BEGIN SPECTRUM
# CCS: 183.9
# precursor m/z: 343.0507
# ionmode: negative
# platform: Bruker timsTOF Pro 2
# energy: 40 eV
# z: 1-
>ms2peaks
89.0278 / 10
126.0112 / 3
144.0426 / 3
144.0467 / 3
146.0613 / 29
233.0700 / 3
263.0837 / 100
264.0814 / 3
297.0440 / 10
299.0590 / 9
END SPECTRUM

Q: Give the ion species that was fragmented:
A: [M-H]-
Q: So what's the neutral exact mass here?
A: 344.0564
Q: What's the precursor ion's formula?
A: C17H12ClN2O4-
Q: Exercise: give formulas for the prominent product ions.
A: 299.0590 C16H12ClN2O2-, 297.0440 C16H10ClN2O2-, 263.0837 C16H11N2O2-, 146.0613 C9H8NO-, 89.0278 C6H3N-
Q: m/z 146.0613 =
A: C9H8NO-
Q: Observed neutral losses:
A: CO2 (carbon dioxide) to 299.0590; CH2O2 (formic acid (or H2O + CO)) to 297.0440
Q: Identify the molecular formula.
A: C17H13ClN2O4
Q: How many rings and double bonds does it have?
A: 12
Q: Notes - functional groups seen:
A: carboxylic acid, amide, lactam, benzene ring, aryl chloride
Q: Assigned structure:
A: O=C1CCc2cc(C(=O)Nc3cc(Cl)cc(C(=O)O)c3)ccc2N1
